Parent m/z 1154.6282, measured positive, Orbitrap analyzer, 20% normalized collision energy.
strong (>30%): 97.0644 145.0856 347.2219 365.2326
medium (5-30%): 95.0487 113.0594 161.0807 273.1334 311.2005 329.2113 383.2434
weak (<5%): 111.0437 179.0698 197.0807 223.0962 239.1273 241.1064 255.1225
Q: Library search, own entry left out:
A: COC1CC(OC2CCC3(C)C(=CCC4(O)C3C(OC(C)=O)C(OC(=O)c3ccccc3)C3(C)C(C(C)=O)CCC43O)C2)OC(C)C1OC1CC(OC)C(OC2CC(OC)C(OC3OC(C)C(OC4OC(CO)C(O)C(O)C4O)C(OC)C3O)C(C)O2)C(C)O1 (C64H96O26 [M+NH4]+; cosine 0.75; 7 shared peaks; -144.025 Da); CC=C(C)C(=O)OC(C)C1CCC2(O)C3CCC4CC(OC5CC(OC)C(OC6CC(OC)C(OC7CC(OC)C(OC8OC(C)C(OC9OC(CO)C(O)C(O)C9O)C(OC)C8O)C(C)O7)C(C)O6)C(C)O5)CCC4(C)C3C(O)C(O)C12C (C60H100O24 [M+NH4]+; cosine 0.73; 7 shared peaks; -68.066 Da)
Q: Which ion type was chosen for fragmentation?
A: [M+NH4]+
Q: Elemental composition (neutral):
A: C55H92O24
Q: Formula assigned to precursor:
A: C55H96NO24+
Q: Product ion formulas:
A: 365.2326 C21H33O5+; 347.2219 C21H31O4+; 329.2113 C21H29O3+
Q: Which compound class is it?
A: Steroids and steroid derivatives / Steroidal glycosides
Q: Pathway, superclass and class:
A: Terpenoids / Steroids
Q: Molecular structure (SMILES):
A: COC1CC(OC2CCC3(C)C(=CCC4(O)C3C(O)C(O)C3(C)C(C(C)O)CCC43O)C2)OC(C)C1OC1CC(OC)C(OC2CC(OC)C(OC3OC(C)C(OC4OC(CO)C(O)C(O)C4O)C(OC)C3O)C(C)O2)C(C)O1
Q: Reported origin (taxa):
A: Hoya carnosa
